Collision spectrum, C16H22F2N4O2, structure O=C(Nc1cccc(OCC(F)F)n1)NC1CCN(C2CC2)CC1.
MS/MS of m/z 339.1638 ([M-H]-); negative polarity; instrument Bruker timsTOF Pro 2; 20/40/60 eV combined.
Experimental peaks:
92.0145 33
105.0461 4
133.0411 69
153.0477 17
173.0529 100
339.1636 16
